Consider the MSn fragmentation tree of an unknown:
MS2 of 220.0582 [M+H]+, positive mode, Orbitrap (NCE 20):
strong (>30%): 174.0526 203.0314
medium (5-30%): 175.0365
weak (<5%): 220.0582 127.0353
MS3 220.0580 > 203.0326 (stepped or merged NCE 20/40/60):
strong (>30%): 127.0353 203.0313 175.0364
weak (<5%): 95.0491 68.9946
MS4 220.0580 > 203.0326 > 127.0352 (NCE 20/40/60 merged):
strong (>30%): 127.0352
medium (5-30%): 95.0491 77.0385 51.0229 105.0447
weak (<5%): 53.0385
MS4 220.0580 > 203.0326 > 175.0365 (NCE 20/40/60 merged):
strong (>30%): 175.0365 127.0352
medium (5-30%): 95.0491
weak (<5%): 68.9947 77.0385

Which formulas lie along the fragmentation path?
C9H9F3NO2+ -(H3N)-> C9H6F3O2+ -(C2HFO2)-> C7H5F2+
C9H9F3NO2+ -(H3N)-> C9H6F3O2+ -(CO)-> C8H6F3O+
1. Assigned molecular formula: C9H8F3NO2
2. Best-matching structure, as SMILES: NC(C(=O)O)c1ccc(C(F)(F)F)cc1
